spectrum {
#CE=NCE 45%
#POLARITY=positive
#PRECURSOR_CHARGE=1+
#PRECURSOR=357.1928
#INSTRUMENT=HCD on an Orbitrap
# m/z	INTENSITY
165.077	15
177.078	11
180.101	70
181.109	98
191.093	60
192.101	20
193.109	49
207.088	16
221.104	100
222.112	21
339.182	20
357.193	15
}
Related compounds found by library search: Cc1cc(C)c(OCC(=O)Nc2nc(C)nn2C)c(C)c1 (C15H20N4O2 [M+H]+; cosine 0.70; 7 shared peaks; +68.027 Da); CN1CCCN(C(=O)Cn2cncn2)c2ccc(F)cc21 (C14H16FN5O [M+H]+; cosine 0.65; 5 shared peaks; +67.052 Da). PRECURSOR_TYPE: [M+H]+. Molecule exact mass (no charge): 356.1848. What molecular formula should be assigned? C19H24N4O3. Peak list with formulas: 221.104 C10H13N4O2+; 191.093 C9H11N4O+; 181.109 C8H13N4O+. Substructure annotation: amide, benzene ring, morpholine, pyrimidine. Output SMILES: CC(C)c1ccc(OCC(=O)Nc2cc(N3CCOCC3)ncn2)cc1.
